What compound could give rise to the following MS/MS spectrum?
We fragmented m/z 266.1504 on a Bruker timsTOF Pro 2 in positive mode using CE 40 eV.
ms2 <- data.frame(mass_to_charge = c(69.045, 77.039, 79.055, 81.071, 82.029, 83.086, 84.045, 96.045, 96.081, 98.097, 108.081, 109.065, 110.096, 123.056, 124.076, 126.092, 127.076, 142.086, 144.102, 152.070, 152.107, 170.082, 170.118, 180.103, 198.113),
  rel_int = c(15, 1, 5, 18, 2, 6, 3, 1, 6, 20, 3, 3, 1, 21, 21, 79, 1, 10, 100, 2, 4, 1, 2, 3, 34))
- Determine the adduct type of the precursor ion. [M+H]+
- What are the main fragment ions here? 198.113 C10H16NO3+; 144.102 C7H14NO2+; 126.092 C7H12NO+; 124.076 C7H10NO+; 123.056 C6H7N2O+
- Mass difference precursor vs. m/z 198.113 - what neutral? C3H4N2
- So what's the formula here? C13H19N3O3
- How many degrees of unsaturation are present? 6
- Annotation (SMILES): CC1CC(C(=O)O)CCN1C(=O)CCn1cccn1
- Identify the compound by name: rac-(2R,4R)-2-methyl-1-[3-(1H-pyrazol-1-yl)propanoyl]piperidine-4-carboxylic acid
